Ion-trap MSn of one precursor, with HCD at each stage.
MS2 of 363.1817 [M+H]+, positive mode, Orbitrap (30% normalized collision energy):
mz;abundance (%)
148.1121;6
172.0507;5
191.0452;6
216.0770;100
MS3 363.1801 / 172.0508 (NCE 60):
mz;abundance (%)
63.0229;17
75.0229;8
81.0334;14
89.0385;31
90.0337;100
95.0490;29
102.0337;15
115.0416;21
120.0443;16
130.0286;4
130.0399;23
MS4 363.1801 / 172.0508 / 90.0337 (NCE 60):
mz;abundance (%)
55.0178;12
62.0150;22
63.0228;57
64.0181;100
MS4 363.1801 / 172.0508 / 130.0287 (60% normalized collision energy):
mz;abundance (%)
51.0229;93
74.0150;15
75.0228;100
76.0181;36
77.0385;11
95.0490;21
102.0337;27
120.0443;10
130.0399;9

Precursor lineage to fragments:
C21H23N4O2+, minus C12H17NO gives C9H6N3O+, minus CH2N2 gives C8H4NO+
1. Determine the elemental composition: C21H22N4O2
2. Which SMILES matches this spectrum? CCc1ccc(C2CNCCN2C(=O)c2n[nH]c(=O)c3ccccc23)cc1
